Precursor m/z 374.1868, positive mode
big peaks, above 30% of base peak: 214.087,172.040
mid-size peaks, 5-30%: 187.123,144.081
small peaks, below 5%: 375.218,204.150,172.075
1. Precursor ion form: [M+H]+
2. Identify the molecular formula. C23H23N3O2
3. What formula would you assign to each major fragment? 214.087 C13H12NO2+, 187.123 C12H15N2+, 172.040 C10H6NO2+
4. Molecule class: Isoquinolones and derivatives
5. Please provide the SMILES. CC(C)n1cc(C(=O)NCCc2c[nH]c3ccccc23)c2ccccc2c1=O
6. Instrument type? Orbitrap ID-X
7. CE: NCE 30
